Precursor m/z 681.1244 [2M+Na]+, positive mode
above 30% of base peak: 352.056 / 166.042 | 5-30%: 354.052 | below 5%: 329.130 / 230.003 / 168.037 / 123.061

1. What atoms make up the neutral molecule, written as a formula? C13H16FN3O2S2
2. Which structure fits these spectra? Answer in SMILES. CN(C)c1nc(CS(=O)(=O)C(C)c2ccccc2F)ns1
3. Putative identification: 3-{[1-(2-fluorophenyl)ethanesulfonyl]methyl}-N,N-dimethyl-1,2,4-thiadiazol-5-amine
4. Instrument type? Bruker timsTOF Pro 2
5. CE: 20/40/60 eV combined
6. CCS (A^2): 247.8
